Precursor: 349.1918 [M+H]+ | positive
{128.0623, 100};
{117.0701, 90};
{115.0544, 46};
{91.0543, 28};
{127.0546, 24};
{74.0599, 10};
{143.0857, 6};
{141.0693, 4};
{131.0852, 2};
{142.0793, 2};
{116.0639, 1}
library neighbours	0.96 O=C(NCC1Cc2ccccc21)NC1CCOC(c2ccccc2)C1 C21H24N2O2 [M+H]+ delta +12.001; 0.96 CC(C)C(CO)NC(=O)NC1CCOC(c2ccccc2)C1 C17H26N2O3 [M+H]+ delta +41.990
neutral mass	348.1838
candidate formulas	C22H24N2O2 (+2.1 ppm), C16H26F2N2O4 (-4.4 ppm), C9H26F2N8O2S (-6.4 ppm); 41 CHNOPSFCl formulas within 10 ppm
formula	C22H24N2O2
precursor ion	C22H25N2O2+
fragments	128.0623 C10H8+, 117.0701 C9H9+, 115.0544 C9H7+
smiles	O=C(NC1CCOC(c2ccccc2)C1)NC1C2Cc3ccccc3C21
instrument	Bruker timsTOF Pro 2
collision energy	60 eV
ccs	186.2
